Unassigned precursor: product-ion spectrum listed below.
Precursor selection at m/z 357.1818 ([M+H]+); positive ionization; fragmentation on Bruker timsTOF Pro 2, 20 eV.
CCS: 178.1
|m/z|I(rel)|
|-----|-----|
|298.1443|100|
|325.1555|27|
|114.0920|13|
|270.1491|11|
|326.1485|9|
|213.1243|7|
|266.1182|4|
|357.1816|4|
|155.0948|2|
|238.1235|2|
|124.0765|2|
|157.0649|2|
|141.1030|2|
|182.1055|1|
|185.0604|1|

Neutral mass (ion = [M+H]+): 357.1818 - 1.0073 = 356.1745 Da.
Neutral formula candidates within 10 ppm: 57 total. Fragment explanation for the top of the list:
C20H24N2O4 +2.6 ppm, 95%
C10H22F2N8O4 +3.7 ppm, 95%
C15H24F4N2O3 +6.2 ppm, 95%
Result: C20H24N2O4 (+2.6 ppm, RDBE 10). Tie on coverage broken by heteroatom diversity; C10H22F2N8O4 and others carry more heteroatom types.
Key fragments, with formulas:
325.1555 C19H21N2O3+, loss of methanol (CH4O)
298.1443 C18H20NO3+, loss of C2H5NO
270.1491 C17H20NO2+, loss of a serine residue (C3H5NO2)
266.1182 C17H16NO2+, loss of C3H9NO2
213.1243 C10H17N2O3+, loss of C10H8O
114.0920 C6H12NO+, loss of C14H13NO3
Substructures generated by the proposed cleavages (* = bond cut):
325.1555 *CC1(C(=O)NC)CCCN1C(=O)COc1cccc2ccccc12
298.1443 *C1(COC)CCCN1C(=O)COc1cccc2ccccc12
270.1491 *CC1(*)CCCN1C(=O)COc1cccc2ccccc12
266.1182 *CC1(*)CCCN1C(=O)COc1cccc2ccccc12
So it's CNC(=O)C1(COC)CCCN1C(=O)COc1cccc2ccccc12, which fits C20H24N2O4.
